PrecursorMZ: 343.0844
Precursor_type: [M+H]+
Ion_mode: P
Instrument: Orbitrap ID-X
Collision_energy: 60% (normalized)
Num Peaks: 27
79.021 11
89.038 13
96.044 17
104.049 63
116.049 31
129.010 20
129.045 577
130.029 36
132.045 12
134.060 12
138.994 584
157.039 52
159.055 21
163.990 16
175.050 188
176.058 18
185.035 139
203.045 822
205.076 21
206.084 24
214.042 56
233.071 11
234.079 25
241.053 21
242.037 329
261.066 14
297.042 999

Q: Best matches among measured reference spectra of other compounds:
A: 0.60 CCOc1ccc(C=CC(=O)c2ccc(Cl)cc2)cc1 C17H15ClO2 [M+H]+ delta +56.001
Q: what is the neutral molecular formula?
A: C18H15ClN2O3
Q: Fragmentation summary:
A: 297.042 C16H10ClN2O2+; 203.045 C10H7N2O3+; 175.050 C9H7N2O2+; 138.994 C7H4ClO+; 129.045 C8H5N2+
Q: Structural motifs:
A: ester; ketone; benzene ring; pyridine; aryl chloride
Q: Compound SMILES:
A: CCOC(=O)c1c(N)c(C(=O)c2ccc(Cl)cc2)n2ccccc12
